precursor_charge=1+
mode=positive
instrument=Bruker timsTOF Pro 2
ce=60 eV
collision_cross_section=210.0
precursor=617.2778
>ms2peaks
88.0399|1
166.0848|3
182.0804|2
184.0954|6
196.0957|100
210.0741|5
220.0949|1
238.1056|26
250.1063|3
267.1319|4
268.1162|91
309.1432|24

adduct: [2M+H]+
formula: C13H19F3N2O3
rdbe: 4
smiles: CC(=O)N1CC(C(=O)N2CCCC(O)(C(F)(F)F)CC2)C1
